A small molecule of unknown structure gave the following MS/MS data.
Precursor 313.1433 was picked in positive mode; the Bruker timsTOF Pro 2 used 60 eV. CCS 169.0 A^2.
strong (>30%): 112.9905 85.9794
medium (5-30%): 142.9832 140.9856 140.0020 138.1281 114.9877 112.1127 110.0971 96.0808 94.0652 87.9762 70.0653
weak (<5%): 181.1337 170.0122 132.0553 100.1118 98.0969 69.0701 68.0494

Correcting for [M+H]+, the parent compound comes out at 313.1433 - 1.0073 = 312.1360 Da.
Formula: C14H21ClN4O2, +2.3 ppm, RDBE 6 (one of 39 candidates at 10 ppm).
Interpreting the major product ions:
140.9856 C5H2ClN2O+, loss of C9H20N2O
138.1281 C9H16N+, loss of C5H6ClN3O2
112.9905 C4H2ClN2+, loss of C10H20N2O2
112.1127 C7H14N+, loss of C7H8ClN3O2
110.0971 C7H12N+, loss of C7H10ClN3O2
96.0808 C6H10N+, loss of C8H12ClN3O2
94.0652 C6H8N+, loss of C8H14ClN3O2
The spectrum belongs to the C14H21ClN4O2 compound C1CC(C)CCN1CC(O)CNC(=O)c1ncncc1Cl.
